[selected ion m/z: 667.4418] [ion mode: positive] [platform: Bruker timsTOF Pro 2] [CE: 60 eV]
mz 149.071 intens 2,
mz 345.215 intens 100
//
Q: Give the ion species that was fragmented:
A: [2M+Na]+
Q: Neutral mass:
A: 322.2256
Q: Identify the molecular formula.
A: C18H30N2O3
Q: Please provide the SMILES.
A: CC(=O)NC1(C(=O)N2CCC3(CCOCC3)C2C)CCCCC1
Q: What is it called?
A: N-(1-{1-methyl-8-oxa-2-azaspiro[4.5]decane-2-carbonyl}cyclohexyl)acetamide
